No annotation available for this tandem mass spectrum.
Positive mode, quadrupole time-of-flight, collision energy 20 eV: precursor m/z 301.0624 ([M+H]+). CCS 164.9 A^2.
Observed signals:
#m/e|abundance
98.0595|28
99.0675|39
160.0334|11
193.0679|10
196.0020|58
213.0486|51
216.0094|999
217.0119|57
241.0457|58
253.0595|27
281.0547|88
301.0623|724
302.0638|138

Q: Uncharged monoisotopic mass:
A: 300.0544
Q: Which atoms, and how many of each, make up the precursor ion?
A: C13H12F3N2OS+
Q: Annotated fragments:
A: 281.0547 C13H11F2N2OS+, 216.0094 C9H5F3NS+, 213.0486 C12H9N2S+, 196.0020 C9H4F2NS+, 99.0675 C5H9NO+
Q: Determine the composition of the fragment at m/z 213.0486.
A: C12H9N2S+
Q: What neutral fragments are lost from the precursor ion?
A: FH (hydrogen fluoride) to 281.0547
Q: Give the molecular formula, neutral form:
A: C13H11F3N2OS
Q: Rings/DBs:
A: 8
Q: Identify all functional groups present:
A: amide; nitrile; thioether; benzene ring; trifluoromethyl
Q: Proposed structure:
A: C=CCNC(=O)CSc1ccc(C#N)c(C(F)(F)F)c1
Q: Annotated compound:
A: 2-{[4-cyano-3-(trifluoromethyl)phenyl]sulfanyl}-N-(prop-2-en-1-yl)acetamide
